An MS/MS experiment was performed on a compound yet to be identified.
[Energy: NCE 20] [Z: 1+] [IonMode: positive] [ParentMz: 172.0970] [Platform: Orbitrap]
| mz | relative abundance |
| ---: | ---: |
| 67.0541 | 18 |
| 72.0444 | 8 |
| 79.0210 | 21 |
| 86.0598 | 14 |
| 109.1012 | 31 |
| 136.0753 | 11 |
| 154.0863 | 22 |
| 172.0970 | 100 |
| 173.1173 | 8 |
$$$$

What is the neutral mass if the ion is [M+H-H2O]+? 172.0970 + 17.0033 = 189.1003 Da.
No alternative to C8H15NO4 lies within 5 ppm; its error is +1.0 ppm and RDBE is 2.
Candidate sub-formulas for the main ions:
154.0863 C8H12NO2+, loss of water (H2O)
136.0753 C8H10NO+, loss of two waters (H4O2)
86.0598 C4H8NO+, loss of C4H6O2
72.0444 C3H6NO+, loss of C5H8O2
67.0541 C5H7+, loss of C3H7NO3
How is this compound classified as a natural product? Alkaloids / Lysine alkaloids / Indolizidine alkaloids
Compound: castanospermine. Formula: C8H15NO4. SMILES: C12C(O)CCN1CC(O)C(O)C2O.
